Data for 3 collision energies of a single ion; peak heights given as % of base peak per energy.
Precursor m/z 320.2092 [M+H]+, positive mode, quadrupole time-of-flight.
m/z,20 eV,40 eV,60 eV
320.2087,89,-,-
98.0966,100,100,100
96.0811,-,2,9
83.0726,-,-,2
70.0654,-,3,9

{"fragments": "98.0966 C6H12N+", "formula": "C16H25N5O2", "smiles": "COc1cnc(C(=O)N2CCN(C3CCCN(C)C3)CC2)nc1"}
